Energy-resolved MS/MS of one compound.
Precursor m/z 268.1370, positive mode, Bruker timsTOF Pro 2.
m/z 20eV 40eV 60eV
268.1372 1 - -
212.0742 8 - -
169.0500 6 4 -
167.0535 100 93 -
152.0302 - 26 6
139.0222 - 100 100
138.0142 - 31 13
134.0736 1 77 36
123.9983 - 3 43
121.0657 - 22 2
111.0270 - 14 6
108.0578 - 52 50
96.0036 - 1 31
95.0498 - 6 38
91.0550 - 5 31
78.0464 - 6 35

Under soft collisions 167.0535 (C9H11OS+) leads; under hard collisions 139.0222 (C7H7OS+) leads.
Selected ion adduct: [M+H]+. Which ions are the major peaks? 167.0535 C9H11OS+; 152.0302 C8H8OS+; 139.0222 C7H7OS+; 138.0142 C7H6OS+; 123.9983 C6H4OS+; 111.0270 C6H7S+; 108.0578 C7H8O+; 96.0036 C5H4S+. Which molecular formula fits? C14H21NO2S. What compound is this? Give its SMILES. COc1ccc(SC(C)C(=O)NC(C)(C)C)cc1.
